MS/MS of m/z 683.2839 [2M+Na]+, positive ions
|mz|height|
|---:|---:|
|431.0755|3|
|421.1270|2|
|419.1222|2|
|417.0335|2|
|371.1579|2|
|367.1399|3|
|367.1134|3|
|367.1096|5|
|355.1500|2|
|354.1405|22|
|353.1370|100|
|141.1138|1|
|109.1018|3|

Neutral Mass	330.1481
Formula	C20H18N4O
Groups	amide, benzene ring
Smiles	O=C(c1ccc(-n2cncn2)cc1)N1CC=C(c2ccccc2)CC1
Name	4-phenyl-1-[4-(1H-1,2,4-triazol-1-yl)benzoyl]-1,2,3,6-tetrahydropyridine
Instrument	Bruker timsTOF Pro 2
Collision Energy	20/40/60 eV combined
Ccs	282.1
